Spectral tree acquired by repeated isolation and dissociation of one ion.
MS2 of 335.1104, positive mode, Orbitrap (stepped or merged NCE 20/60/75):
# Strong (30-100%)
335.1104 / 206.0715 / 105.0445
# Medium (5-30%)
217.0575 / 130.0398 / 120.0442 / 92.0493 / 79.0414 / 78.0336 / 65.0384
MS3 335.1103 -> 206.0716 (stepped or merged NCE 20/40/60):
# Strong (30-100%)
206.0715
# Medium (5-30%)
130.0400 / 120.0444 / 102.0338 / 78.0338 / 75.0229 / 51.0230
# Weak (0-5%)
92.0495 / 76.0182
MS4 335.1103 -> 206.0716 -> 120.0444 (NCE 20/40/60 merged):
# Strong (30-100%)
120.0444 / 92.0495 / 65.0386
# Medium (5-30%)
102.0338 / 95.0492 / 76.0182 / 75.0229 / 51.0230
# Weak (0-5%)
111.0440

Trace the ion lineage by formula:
C19H13F2N4+ -(C6H5F2N)-> C13H8N3+
Q: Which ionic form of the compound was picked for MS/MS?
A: [M+H]+
Q: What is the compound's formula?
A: C19H12F2N4
Q: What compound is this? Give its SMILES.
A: Fc1ccc(Nc2nc(-c3ccncc3)nc3ccccc23)cc1F
